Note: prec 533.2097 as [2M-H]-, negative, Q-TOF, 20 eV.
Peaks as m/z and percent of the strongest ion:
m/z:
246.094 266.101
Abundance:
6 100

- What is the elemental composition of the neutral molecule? C11H16F3NO3
- SMILES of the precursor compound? CN(CC(F)(F)F)C(=O)C1CCCC(C(=O)O)C1
